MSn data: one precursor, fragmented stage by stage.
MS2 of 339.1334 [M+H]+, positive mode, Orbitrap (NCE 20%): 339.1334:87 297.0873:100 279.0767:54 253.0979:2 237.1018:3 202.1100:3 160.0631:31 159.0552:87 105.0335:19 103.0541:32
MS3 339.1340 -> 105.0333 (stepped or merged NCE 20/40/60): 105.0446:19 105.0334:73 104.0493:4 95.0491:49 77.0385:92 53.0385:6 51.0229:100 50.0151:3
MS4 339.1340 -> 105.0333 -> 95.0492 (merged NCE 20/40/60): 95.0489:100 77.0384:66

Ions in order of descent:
C19H19N2O4+ -(C12H14N2O3)-> C7H5O+
Question: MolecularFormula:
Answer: C19H18N2O4
Question: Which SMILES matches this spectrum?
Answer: CCCOC(=O)c1ccc(OCc2nnc(-c3ccccc3)o2)cc1
